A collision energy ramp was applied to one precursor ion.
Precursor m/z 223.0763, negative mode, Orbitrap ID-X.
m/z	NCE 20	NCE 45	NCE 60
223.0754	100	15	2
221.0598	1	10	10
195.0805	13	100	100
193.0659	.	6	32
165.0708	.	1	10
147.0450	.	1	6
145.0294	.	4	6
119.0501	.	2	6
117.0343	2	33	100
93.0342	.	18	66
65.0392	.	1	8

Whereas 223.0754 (C15H11O2-) is the most intense fragment under gentle conditions, 195.0805 (C14H11O-) prevails under harsh ones.
Adduct	[M-H]-
Fragments	195.0805 C14H11O-; 117.0343 C8H5O-; 93.0342 C6H5O-
Formula	C15H12O2
Name	2-Hydroxychalcone
Smiles	O=C(C=Cc1ccccc1O)c1ccccc1
